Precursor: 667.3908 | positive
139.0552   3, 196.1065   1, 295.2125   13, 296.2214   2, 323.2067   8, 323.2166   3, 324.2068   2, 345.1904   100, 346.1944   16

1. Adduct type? [2M+Na]+
2. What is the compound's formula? C16H26N4O3
3. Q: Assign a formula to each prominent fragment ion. 345.1904 C16H26N4NaO3+
4. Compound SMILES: COCCn1ccc(C(=O)N2CCCNC(=O)C2CC(C)C)n1
5. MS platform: Bruker timsTOF Pro 2
6. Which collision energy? 40 eV
7. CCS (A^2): 259.1
